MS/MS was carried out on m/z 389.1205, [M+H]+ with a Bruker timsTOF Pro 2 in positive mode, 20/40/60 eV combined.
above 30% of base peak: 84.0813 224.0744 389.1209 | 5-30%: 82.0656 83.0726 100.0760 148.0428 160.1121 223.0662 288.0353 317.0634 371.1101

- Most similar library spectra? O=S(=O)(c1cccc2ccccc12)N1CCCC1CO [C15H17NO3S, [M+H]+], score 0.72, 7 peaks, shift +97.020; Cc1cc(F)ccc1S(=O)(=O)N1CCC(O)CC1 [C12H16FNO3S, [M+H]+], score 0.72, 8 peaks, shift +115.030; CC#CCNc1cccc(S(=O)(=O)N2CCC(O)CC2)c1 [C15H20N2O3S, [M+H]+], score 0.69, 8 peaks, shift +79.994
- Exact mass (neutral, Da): 388.1127
- Candidate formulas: C16H24N2O5S2 (+1.4 ppm), C24H18ClFN2 (-2.7 ppm), C13H26Cl2N4O3S (+7.6 ppm); 163 CHNOPSFCl formulas within 10 ppm
- Identify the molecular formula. C16H24N2O5S2
- What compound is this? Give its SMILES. O=S(=O)(c1ccc(S(=O)(=O)N2CCC(CO)C2)cc1)N1CCCCC1
